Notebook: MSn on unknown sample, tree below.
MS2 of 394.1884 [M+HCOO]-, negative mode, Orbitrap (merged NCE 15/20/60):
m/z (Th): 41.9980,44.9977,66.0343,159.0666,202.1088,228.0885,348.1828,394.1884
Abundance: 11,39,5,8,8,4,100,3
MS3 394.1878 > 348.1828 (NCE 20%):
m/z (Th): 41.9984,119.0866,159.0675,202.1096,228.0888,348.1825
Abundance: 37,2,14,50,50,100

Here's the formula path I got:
C21H24N5O3- -(CH2O2)-> C20H22N5O-
1. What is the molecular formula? C20H23N5O
2. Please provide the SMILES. CCC(C(=O)NCCNc1ccc(-n2cccc2)nn1)c1ccccc1
